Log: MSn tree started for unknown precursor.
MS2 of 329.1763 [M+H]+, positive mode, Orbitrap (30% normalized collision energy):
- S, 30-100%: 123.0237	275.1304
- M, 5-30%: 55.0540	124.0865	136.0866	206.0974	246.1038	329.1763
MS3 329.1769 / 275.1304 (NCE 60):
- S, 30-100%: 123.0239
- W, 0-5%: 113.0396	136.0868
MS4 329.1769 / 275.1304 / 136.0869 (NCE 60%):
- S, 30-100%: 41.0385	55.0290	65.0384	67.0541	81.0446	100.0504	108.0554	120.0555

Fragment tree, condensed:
C18H22FN4O+, minus C4H6 gives C14H16FN4O+, minus C7H6FNO gives C7H10N3+
{"formula": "C18H21FN4O", "name": "2-[4-(CYCLOPROPYLMETHYL)-4H-1,2,4-TRIAZOL-3-YL]-1-(2-FLUOROBENZOYL)PIPERIDINE", "smiles": "O=C(c1ccccc1F)N1CCCCC1c1nncn1CC1CC1"}
